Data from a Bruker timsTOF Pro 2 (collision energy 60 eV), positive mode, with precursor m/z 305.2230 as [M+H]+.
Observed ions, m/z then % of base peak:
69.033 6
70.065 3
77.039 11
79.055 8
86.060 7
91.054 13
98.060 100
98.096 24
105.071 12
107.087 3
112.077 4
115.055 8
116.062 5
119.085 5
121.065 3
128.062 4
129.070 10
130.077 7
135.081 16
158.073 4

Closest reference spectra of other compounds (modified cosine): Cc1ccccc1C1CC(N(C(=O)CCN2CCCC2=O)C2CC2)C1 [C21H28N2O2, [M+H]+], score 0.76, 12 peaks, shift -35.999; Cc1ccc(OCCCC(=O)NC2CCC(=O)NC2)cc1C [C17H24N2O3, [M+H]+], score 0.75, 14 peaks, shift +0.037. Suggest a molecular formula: C18H28N2O2. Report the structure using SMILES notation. Cc1ccc(OCCCC(=O)N2CCC(N)CC2C)cc1C.
